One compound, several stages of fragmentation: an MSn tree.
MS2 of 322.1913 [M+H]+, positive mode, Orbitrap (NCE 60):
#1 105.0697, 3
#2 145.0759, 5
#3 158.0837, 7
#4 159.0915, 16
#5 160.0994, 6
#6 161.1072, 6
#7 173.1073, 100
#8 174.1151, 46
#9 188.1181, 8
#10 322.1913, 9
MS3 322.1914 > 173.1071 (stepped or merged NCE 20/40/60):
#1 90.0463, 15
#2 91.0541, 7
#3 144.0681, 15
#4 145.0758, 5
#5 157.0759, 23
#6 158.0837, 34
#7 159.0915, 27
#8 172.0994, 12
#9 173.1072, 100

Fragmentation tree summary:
C20H24N3O+ -(C9H11NO)-> C11H13N2+
Formula: C20H23N3O
Smiles: CCc1nc2cc(CNC(=O)Cc3ccccc3C)ccc2n1C
Name: N-[(2-ETHYL-1-METHYL-1H-1,3-BENZODIAZOL-5-YL)METHYL]-2-(2-METHYLPHENYL)ACETAMIDE
